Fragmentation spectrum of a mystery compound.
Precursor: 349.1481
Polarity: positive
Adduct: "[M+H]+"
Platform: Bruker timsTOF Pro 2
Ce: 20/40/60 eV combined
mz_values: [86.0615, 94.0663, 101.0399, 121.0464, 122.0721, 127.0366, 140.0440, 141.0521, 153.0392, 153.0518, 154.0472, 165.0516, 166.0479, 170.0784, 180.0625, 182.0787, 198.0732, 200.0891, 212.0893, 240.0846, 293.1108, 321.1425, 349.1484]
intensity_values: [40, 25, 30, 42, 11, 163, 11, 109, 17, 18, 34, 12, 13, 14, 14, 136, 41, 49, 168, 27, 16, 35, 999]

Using [M+H]+, the arithmetic 349.1481 - 1.0073 gives 348.1408 Da for M.
Tolerance 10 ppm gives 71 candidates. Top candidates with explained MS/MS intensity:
C14H19F3N4O3 -0.3 ppm, 100%
C12H16N10O3 +0.4 ppm, 100%
C15H23F2N2O3P -1.8 ppm, 100%
C17H18F2N4O2 +3.0 ppm, 100%
Spectrum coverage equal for C17H18F2N4O2 and C12H16N10O3. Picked C17H18F2N4O2, +3.0 ppm, RDBE 10.
Fragments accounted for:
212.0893 C11H12F2NO+, loss of C6H7N3O
200.0891 C10H12F2NO+, loss of C7H7N3O
182.0787 C10H10F2N+, loss of C7H9N3O2
141.0521 C8H7F2+, loss of C9H12N4O2
127.0366 C7H5F2+, loss of C10H14N4O2
Parts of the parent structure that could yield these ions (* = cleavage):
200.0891 *N1CCOC(c2ccc(F)cc2F)C1
141.0521 *CC(*)c1ccc(F)cc1F
127.0366 *C(*)c1ccc(F)cc1F
Match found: C17H18F2N4O2 / c1c(C2CC2)nnn1CC(=O)N1CCOC(c2ccc(F)cc2F)C1
